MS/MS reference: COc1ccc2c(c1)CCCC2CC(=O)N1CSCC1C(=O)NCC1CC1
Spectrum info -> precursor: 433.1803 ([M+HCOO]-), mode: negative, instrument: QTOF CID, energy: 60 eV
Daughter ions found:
112.077	2
139.087	100
156.048	36
159.081	10
272.164	13
Collision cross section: 201.2
